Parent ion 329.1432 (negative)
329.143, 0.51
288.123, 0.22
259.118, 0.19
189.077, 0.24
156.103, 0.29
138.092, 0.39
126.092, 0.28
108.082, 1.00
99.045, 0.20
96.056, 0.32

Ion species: [M-H]-
Which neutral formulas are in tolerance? C14H20F2N4O3 (+0.4 ppm), C9H26N6O3S2 (-0.9 ppm), C15H24FN2O3P (-1.2 ppm), C16H24ClFN2O2 (-1.7 ppm), C14H28F2O2S2 (+1.8 ppm); 24 CHNOPSFCl formulas within 5 ppm
MolecularFormula: C14H20F2N4O3
Give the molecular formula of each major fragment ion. 189.077 C9H9N4O-; 156.103 C8H14NO2-; 138.092 C8H12NO-; 126.092 C7H12NO-; 108.082 C7H10N-; 99.045 C5H7O2-; 96.056 C4H6N3-
Top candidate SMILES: Cn1ncc(NC(=O)N2CCOC(C3CCCO3)C2)c1C(F)F
Which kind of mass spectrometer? Orbitrap ID-X
CE: 30% (normalized)
